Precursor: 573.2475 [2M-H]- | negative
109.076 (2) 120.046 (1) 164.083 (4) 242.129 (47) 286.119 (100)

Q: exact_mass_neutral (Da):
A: 287.1270
Q: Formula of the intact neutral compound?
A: C15H17N3O3
Q: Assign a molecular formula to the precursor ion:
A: C30H33N6O6-
Q: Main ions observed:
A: 286.119 C15H16N3O3-; 242.129 C14H16N3O-; 164.083 C8H10N3O-
Q: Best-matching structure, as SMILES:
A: C(CCc1cnn(C)c1)NC(=O)c1cccc(C(=O)O)c1
Q: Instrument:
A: Bruker timsTOF Pro 2
Q: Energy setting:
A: 40 eV
Q: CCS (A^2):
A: 250.1
